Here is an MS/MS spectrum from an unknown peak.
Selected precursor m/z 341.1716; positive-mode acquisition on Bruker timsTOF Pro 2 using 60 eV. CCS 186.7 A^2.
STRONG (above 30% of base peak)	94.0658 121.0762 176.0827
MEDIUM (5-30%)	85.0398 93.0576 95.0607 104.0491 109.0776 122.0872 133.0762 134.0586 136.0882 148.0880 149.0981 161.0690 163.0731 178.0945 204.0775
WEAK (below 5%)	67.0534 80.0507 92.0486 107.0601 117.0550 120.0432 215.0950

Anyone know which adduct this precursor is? [M+H]+. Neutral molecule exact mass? 340.1648. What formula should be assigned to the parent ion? C17H21N6O2+. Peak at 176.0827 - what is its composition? C9H10N3O+. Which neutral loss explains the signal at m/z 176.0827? C8H11N3O. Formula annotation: C17H20N6O2. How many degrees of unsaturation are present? 11. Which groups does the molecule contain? amide; pyrazole; pyrimidine. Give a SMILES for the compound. Cc1n[nH]c2c1CN(C(=O)Cc1c(C)nc3cc(=O)[nH]n3c1C)CC2.
